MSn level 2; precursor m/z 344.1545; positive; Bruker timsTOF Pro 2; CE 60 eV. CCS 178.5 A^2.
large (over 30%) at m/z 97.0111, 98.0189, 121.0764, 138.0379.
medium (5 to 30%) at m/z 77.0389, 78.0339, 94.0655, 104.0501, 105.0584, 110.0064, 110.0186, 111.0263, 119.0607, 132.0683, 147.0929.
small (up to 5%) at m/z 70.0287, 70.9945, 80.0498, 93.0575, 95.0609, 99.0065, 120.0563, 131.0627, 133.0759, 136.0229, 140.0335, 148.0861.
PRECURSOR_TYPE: [M+H]+. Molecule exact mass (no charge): 343.1467. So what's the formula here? C17H21N5OS. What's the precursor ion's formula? C17H22N5OS+. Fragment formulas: 138.0379 C7H8NS+, 121.0764 C7H9N2+, 110.0186 C6H6S+, 104.0501 C7H6N+, 78.0339 C5H4N+. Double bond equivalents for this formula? 10. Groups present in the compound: urea; pyridine; piperazine; thiazole. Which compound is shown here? N-[(4-cyclopropyl-1,3-thiazol-2-yl)methyl]-4-(pyridin-2-yl)piperazine-1-carboxamide. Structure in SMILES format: O=C(NCc1nc(C2CC2)cs1)N1CCN(c2ccccn2)CC1.
